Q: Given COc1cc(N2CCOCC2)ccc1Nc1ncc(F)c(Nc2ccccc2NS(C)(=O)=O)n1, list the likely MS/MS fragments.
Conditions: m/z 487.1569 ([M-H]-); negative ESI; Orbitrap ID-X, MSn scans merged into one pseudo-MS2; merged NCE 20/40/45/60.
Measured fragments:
**MINOR (0-5%)** 394.1543; 201.0578; 142.0410; 117.0457
**MODERATE (5-30%)** 196.0625; 374.1481; 169.0519; 373.1403; 409.1779
**MAJOR (30-100%)** 487.1549; 78.9856; 63.9622
